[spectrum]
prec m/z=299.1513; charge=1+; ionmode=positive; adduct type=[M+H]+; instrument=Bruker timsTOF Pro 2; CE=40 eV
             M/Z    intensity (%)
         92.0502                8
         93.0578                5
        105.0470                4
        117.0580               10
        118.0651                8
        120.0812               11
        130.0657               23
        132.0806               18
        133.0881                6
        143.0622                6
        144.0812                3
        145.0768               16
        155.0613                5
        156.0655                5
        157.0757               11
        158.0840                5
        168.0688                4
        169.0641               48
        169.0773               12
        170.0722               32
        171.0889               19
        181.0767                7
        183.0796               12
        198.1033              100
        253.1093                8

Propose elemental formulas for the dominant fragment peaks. 170.0722 C10H8N3+; 132.0806 C9H10N+; 130.0657 C9H8N+
Fragment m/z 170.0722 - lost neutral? C6H11NO2
Elemental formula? C16H18N4O2
Total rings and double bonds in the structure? 10
Notes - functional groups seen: ester, aniline nitrogen, pyridine, pyrrolidine
Write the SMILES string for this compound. CCOC(=O)c1cnc(N2CCC(c3ccncc3)C2)cn1
